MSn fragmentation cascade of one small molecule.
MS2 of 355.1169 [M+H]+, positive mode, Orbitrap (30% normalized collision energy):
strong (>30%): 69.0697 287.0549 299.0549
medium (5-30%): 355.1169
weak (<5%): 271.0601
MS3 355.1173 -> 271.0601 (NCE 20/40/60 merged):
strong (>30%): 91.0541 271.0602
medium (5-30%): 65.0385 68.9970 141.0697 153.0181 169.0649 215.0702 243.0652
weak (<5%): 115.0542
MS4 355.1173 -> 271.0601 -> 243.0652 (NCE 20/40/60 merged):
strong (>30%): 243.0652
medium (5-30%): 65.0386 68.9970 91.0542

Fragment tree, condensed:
C20H19O6+ -(C5H8O)-> C15H11O5+ -(CO)-> C14H11O4+
Formula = C20H18O6
Class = Phenylpropanoids and polyketides > Isoflavonoids
Np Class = Shikimates and Phenylpropanoids; Isoflavonoids; Isoflavones
Smiles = CC(C)=CCc1cc(-c2coc3cc(O)cc(O)c3c2=O)cc(O)c1O
Name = Glycyrrhisoflavone
